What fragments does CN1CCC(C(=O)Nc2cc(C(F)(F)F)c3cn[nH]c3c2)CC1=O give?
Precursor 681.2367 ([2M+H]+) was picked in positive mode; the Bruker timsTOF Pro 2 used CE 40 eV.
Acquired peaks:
341.123 100
